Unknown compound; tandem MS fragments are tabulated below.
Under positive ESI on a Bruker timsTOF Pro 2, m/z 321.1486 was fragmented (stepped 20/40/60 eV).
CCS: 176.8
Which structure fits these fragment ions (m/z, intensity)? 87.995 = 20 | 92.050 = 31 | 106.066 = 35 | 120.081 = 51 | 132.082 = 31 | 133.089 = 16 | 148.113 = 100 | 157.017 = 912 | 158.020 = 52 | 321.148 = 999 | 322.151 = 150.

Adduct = [M+H]+
Precursor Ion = C16H22ClN4O+
Fragments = 157.017 C6H6ClN2O+; 148.113 C10H14N+; 120.081 C8H10N+
Formula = C16H21ClN4O
Rdbe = 8
Groups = amide; pyridine; pyrazole; aryl chloride
Smiles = Cc1c(Cl)c(C(=O)NCC(c2cccnc2)C(C)C)nn1C
